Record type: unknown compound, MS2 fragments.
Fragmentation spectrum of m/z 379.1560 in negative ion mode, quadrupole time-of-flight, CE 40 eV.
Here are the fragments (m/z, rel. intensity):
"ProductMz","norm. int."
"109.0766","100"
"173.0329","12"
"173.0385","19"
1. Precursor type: [M-H]-
2. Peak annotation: 173.0385 C6H9N2O2S-, 109.0766 C6H9N2-
3. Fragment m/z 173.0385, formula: C6H9N2O2S-
4. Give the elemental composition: C16H24N6O3S
5. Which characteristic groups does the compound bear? lactam; sulfonamide; imidazole; pyrazole
6. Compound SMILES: Cc1cc(N2CCCC(NS(=O)(=O)c3c[nH]c(C(C)C)n3)C2=O)n(C)n1
7. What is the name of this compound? N-[1-(1,3-dimethyl-1H-pyrazol-5-yl)-2-oxopiperidin-3-yl]-2-(propan-2-yl)-1H-imidazole-4-sulfonamide
